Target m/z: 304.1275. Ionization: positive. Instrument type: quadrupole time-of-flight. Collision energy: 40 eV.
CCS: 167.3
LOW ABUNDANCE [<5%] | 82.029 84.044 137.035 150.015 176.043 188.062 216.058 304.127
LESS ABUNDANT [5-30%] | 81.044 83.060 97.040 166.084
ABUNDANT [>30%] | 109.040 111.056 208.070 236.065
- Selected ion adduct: [M+H]+
- Anyone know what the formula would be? C13H16F3N3O2
- Degree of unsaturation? 6
- What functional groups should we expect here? amide, methoxy, trifluoromethyl
- Proposed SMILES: COc1cncc(C(=O)N(CC(F)(F)F)C2CCCC2)n1
